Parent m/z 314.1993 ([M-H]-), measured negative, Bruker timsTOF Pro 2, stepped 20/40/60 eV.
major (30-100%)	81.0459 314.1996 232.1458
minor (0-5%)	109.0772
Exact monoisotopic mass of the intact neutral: 315.2059
Give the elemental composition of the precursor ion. C17H24N5O-
Assign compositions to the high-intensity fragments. 232.1458 C13H18N3O-, 109.0772 C6H9N2-, 81.0459 C4H5N2-
Formula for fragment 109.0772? C6H9N2-
Product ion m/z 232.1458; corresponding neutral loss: C4H6N2
Formula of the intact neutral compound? C17H25N5O
Double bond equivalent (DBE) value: 8
Can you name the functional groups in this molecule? amide, piperidine, pyrazole
SMILES: CCCc1cc(C(=O)N2CCCCC2Cn2cc(C)cn2)[nH]n1
